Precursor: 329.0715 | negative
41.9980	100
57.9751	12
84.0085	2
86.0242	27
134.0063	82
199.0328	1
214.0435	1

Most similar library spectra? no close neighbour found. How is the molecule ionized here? [M-H]-. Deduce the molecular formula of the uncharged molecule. C15H14N4O3S. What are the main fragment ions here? 134.0063 C7H4NS-; 86.0242 C3H4NO2-; 41.9980 CNO-. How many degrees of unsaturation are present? 11. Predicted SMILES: O=C(NC(CO)CO)c1nccnc1-c1nc2ccccc2s1. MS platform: Orbitrap ID-X. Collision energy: 60% (normalized).
